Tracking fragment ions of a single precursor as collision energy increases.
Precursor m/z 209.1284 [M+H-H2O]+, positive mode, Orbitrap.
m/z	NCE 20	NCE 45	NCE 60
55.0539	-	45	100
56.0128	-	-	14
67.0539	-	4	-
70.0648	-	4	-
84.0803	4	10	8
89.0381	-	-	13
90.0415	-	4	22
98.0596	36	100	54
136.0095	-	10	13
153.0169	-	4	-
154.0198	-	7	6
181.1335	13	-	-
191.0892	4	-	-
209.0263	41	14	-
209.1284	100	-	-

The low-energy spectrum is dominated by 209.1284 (C11H17N2O2+), the high-energy spectrum by 55.0539 (C4H7+).
{"fragments": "181.1335 C10H17N2O+; 98.0596 C5H8NO+; 56.0128 C2H2NO+; 55.0539 C4H7+", "formula": "C11H18N2O3", "smiles": "O=C(O)C1CCCN(C(=O)N2CCCC2)C1", "name": "1-(pyrrolidine-1-carbonyl)piperidine-3-carboxylic acid"}
